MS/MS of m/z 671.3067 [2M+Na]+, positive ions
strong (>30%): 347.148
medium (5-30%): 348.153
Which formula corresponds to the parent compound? C18H20N4O2. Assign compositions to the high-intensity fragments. 347.148 C18H20N4NaO2+. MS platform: Bruker timsTOF Pro 2. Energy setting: stepped 20/40/60 eV. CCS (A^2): 245.6.
